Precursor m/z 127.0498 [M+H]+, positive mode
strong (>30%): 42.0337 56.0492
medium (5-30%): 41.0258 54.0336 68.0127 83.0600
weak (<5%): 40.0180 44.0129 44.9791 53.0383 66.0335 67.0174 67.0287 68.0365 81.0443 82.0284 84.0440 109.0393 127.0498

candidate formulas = C5H6N2O2 (-3.2 ppm)
formula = C5H6N2O2
fragments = 109.0393 C5H5N2O+; 83.0600 C4H7N2+; 68.0365 C3H4N2+; 66.0335 C4H4N+
neutral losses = H2O (water) to 109.0393, CO2 (carbon dioxide) to 83.0600
rdbe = 4
smiles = C(=O)(O)c1cn[nH]c1C
instrument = Orbitrap ID-X
collision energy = NCE 60%
